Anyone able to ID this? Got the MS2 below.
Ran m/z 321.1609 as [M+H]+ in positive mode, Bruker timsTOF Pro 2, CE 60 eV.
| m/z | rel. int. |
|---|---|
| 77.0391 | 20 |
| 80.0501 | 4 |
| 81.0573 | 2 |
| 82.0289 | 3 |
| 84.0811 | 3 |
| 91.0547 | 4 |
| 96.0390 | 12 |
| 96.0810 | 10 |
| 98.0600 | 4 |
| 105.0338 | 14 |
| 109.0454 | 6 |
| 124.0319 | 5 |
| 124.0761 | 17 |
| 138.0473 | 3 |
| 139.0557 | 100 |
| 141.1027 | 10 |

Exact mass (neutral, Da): 320.1536
Ion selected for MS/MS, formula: C17H22FN2O3+
Exercise: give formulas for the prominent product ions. 141.1027 C7H13N2O+, 139.0557 C8H8FO+, 124.0761 C7H10NO+, 124.0319 C7H5FO+, 109.0454 C7H6F+, 105.0338 C7H5O+, 96.0810 C6H10N+, 77.0391 C6H5+
How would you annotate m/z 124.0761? C7H10NO+
Loss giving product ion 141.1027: C10H9FO2
Which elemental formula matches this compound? C17H21FN2O3
Exam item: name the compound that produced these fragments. (4aR,7aS)-1-[3-(3-fluoro-4-methoxyphenyl)propanoyl]-octahydro-1H-pyrrolo[3,4-b]pyridin-5-one
Annotated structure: COc1ccc(CCC(=O)N2CCCC3C(=O)NCC32)cc1F
